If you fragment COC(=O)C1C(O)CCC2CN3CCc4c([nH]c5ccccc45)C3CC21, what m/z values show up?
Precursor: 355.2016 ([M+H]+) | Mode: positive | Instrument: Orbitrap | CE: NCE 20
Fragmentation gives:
over 30%: 355.201 [C21H27N2O3+]
5 to 30%: 144.081 [C10H10N+] 212.128 [C11H18NO3+]
